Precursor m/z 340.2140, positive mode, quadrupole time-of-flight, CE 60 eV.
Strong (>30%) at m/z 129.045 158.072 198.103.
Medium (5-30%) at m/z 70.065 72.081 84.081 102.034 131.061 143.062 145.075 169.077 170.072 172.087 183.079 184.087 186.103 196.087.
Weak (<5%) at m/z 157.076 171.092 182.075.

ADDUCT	[M+H]+
FORMULA	C19H25N5O
SMILES	c1nc2ccccc2nc1N1CCCN(CC(=O)N2CCCC2)CC1
